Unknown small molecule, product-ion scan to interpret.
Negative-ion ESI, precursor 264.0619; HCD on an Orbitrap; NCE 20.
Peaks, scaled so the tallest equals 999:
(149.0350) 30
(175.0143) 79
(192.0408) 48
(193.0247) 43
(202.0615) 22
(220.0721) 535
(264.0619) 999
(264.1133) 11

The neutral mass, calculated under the [M-H]- assumption, is 264.0619 + 1.0073 = 265.0692 Da.
Within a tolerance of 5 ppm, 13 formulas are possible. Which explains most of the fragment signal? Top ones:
C9H13F2N3O2S -1.8 ppm, 97%
C11H11N3O5 -2.6 ppm, 100%
C10H17FNO2PS -3.7 ppm, 93%
No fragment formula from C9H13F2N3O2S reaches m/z 202.0615, yet C11H11N3O5 explains it as C10H8N3O2-.
The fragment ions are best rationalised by C11H11N3O5 (delta -2.6 ppm, RDBE 8).
Interpreting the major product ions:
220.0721 C10H10N3O3-, loss of carbon dioxide (CO2)
192.0408 C8H6N3O3-, loss of C3H4O2
175.0143 C8H3N2O3-, loss of C3H7NO2
149.0350 C7H5N2O2-, loss of C4H5NO3
Give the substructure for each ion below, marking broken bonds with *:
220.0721 *C(C)NC(=O)c1c(C)oc2nc[nH]c(=O)c12
192.0408 *NC(=O)c1c(C)oc2nc[nH]c(=O)c12
175.0143 *C(=O)c1c(C)oc2nc[nH]c(=O)c12
149.0350 *c1c(C)oc2nc[nH]c(=O)c12
Candidate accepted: Cc1oc2nc[nH]c(=O)c2c1C(=O)NC(C)C(=O)O, C11H11N3O5.
